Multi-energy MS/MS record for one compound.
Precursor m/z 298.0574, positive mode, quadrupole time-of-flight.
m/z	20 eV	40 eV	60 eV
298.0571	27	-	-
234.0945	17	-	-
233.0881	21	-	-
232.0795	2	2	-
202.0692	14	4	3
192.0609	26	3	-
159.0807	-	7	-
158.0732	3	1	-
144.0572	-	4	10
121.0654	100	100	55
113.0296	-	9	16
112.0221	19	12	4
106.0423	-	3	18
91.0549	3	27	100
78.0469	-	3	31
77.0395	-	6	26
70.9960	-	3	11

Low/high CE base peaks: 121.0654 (C8H9O+) / 91.0549 (C7H7+).
What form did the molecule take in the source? [M+H]+
Assign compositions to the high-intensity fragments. 121.0654 C8H9O+, 113.0296 C5H7NS+, 112.0221 C5H6NS+, 106.0423 C7H6O+, 91.0549 C7H7+, 78.0469 C6H6+, 77.0395 C6H5+
Empirical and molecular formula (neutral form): C13H15NO3S2
Enter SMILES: COc1cccc(CS(=O)(=O)Cc2csc(C)n2)c1
Compound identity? 4-{[(3-methoxyphenyl)methanesulfonyl]methyl}-2-methyl-1,3-thiazole
